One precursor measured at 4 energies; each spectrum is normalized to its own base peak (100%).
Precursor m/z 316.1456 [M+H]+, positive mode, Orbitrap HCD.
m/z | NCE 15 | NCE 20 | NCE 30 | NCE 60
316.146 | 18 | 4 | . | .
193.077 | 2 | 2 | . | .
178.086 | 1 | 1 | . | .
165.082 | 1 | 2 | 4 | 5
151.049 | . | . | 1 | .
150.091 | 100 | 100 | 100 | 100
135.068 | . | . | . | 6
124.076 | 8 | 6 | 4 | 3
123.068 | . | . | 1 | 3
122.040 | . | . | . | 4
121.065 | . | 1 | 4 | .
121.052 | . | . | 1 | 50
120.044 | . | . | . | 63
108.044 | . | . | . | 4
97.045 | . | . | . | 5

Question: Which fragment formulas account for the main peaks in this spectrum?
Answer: 150.091 C9H12NO+, 121.052 C7H7NO+, 120.044 C7H6NO+
Question: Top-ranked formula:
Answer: C17H18FN3O2
Question: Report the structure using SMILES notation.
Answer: COc1ccccc1NC(C)C(=O)NN=Cc1ccc(F)cc1
